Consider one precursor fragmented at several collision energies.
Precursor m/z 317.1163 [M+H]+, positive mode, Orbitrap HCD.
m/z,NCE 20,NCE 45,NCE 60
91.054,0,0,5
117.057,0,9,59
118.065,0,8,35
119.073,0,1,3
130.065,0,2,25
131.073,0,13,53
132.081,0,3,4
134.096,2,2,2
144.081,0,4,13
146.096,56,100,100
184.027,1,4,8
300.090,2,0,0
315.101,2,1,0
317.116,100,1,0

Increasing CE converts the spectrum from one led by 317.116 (C16H18ClN4O+) to one led by 146.096 (C10H12N+).
Molecular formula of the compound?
C16H17ClN4O
Deduced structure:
NC(=O)c1cnc(N2CCC(c3ccccn3)CC2)c(Cl)c1
